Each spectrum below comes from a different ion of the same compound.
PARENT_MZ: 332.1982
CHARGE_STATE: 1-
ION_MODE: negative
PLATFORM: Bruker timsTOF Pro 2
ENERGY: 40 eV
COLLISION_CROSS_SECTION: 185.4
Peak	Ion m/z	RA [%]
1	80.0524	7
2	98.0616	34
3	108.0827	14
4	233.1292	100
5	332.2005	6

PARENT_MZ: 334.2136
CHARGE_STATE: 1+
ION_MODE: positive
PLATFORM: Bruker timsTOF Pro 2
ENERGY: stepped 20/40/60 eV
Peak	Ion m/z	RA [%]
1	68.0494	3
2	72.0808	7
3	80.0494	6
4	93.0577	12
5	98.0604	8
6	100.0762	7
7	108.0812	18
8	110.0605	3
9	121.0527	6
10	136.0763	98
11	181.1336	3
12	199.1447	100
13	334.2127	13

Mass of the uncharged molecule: 333.2055 from 332.1982 as [M-H]-, 333.2063 from 334.2136 as [M+H]+.
formula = C18H27N3O3
fragments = from the [M+H]+ precursor, 199.1447 C10H19N2O2+, 136.0763 C8H10NO+, 108.0812 C7H10N+, 98.0604 C5H8NO+, 93.0577 C6H7N+
smiles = CC(C)c1[nH]ccc1C(=O)N1CCCC(O)(C(=O)N2CCCC2)C1
